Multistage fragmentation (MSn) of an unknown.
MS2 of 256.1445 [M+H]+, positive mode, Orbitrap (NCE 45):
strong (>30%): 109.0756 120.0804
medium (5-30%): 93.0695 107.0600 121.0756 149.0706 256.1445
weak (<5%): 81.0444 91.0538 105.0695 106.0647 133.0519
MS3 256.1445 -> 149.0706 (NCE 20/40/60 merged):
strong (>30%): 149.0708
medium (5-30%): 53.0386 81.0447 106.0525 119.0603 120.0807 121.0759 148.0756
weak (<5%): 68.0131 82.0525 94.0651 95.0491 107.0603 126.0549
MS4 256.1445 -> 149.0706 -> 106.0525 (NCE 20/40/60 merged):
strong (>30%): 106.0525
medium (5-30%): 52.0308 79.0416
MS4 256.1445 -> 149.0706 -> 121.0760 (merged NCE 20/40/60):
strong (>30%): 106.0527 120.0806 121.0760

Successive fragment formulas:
C15H18N3O+ -(C7H9N)-> C8H9N2O+ -(C2H3O)-> C6H6N2+
C15H18N3O+ -(C7H9N)-> C8H9N2O+ -(CO)-> C7H9N2+
Chemical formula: C15H17N3O
Structure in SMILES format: c1(NC(=O)Cn2ccnc2C2CC2)ccccc1C
